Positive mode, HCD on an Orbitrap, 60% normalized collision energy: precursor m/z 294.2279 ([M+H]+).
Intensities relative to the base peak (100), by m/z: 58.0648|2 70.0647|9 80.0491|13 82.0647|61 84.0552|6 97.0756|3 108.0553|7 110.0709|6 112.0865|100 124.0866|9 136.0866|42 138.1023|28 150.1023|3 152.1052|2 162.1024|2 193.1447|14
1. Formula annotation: C15H27N5O
2. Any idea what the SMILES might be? N1(c2nccn2CC)CCN(CC(=O)N(CC)CC)CC1
